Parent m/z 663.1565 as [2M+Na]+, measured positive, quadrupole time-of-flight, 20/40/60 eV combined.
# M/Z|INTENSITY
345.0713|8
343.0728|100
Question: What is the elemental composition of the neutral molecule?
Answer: C15H16N2O4S
